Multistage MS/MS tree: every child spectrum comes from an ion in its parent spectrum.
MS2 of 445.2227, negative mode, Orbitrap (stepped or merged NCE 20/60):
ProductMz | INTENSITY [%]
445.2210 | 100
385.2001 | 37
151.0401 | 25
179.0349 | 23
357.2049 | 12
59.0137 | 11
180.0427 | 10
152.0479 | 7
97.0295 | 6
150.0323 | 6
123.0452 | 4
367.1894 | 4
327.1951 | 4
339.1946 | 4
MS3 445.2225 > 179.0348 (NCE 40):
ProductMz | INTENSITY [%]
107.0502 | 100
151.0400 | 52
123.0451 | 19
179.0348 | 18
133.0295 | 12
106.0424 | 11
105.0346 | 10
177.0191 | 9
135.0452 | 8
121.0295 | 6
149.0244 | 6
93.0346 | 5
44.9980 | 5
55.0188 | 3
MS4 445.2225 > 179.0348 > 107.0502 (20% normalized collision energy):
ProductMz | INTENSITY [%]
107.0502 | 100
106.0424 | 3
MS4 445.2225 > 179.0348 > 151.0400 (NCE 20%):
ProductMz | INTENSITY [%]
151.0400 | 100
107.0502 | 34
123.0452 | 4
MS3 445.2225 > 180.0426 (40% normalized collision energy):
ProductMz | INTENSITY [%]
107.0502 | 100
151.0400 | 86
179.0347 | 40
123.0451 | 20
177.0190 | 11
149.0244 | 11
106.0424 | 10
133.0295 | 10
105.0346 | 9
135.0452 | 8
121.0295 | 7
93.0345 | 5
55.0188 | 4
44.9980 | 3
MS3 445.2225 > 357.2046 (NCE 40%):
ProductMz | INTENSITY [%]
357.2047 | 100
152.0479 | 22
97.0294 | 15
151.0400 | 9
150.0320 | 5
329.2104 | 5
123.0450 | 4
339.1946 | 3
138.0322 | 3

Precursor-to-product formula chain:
C25H33O7- -(C16H26O3)-> C9H7O4- -(C2O3)-> C7H7O-
C25H33O7- -(C16H26O3)-> C9H7O4- -(CO)-> C8H7O3-
C25H33O7- -(C16H25O3)-> C9H8O4-
C25H33O7- -(C3H4O3)-> C22H29O4-
1. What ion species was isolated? [M-H]-
2. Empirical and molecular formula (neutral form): C25H34O7
3. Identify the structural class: Benzofurans
4. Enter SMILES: CC(=O)OC1C(O)CC2(C)C(CCC(C)C23Cc2c(O)cc(CO)c(C=O)c2O3)C1(C)C
5. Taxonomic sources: Stachybotrys chartarum
